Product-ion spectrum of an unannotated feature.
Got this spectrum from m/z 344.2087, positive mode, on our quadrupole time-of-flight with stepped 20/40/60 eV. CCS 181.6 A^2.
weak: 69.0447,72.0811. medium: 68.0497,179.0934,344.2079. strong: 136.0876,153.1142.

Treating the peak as [M+H]+ leaves a neutral of 344.2087 - 1.0073 = 343.2014 Da.
29 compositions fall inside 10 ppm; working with C18H25N5O2 (+1.7 ppm; RDBE 9).
Product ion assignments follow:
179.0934 C8H11N4O+, loss of C10H15NO
153.1142 C7H13N4+, loss of C11H13NO2
136.0876 C7H10N3+, loss of C11H16N2O2
68.0497 C4H6N+, loss of C14H20N4O2
These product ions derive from Cc1nc2n(n1)CCCC2NC(=O)NC(C)C(C)Oc1ccccc1, molecular formula C18H25N5O2.
